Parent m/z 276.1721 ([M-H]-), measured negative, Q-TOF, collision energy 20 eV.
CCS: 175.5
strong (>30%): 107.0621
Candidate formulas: C8H23N9S (-1.2 ppm), C15H23N3O2 (+1.3 ppm), C8H20FN9O (+6.8 ppm); 7 CHNOPSFCl formulas within 10 ppm
Deduce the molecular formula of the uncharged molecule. C15H23N3O2
Label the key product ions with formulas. 107.0621 C6H7N2-
Candidate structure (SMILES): Cc1cncc(NC(=O)NCC2CCOC2C(C)C)c1
